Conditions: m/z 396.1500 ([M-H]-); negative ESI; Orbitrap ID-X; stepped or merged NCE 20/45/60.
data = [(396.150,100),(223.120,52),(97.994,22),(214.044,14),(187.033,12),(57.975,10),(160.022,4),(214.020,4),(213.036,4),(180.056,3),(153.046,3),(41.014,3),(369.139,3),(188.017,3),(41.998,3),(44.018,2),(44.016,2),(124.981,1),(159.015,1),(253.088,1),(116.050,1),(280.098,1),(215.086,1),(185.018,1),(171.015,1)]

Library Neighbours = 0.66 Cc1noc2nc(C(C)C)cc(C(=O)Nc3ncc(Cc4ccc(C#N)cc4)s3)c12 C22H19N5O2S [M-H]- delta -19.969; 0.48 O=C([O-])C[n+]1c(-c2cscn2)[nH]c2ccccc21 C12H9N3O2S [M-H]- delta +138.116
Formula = C20H23N5O2S
Smiles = CN(C)C(=O)N1CCC(C(=O)Nc2ncc(Cc3ccc(C#N)cc3)s2)CC1
